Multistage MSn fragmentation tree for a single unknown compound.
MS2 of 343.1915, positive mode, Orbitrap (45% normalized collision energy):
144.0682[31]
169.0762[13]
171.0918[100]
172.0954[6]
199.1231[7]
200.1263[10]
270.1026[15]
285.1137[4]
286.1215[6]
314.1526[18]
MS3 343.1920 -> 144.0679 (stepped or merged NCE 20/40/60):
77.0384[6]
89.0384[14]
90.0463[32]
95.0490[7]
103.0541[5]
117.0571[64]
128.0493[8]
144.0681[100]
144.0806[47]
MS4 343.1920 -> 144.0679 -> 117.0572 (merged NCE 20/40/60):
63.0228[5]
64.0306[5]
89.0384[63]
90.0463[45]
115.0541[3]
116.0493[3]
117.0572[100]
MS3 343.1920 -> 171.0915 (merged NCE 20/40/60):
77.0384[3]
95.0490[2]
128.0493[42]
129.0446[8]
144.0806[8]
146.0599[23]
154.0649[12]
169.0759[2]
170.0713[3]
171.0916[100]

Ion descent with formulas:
C22H23N4+ -(C13H15N2)-> C9H8N2+ -(CHN)-> C8H7N+
C22H23N4+ -(C11H12N2)-> C11H11N2+
{"adduct": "[M+H]+", "formula": "C22H22N4", "smiles": "C(C)n1c(=NN=c2ccc3ccccc3n2CC)ccc2ccccc21"}
